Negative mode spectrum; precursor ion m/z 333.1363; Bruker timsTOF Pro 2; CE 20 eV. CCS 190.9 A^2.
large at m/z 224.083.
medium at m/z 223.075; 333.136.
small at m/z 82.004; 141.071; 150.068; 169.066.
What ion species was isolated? [M-H]-
Which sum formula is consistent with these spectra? C19H18N4O2
Precursor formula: C19H17N4O2-
What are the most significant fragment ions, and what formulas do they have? 224.083 C13H10N3O-
IHD? 13
Substructure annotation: benzene ring
What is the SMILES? Cc1noc(C)c1CNc1nnc(Cc2ccc3ccccc3c2)o1
